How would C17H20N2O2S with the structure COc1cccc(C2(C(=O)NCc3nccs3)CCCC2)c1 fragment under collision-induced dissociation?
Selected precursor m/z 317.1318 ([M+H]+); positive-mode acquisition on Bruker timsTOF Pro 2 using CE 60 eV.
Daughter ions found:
ProductMz | int
:--- | :---
67.0547 | 3
77.0389 | 8
78.0463 | 3
91.0546 | 29
106.0418 | 3
121.0653 | 100
134.0729 | 2
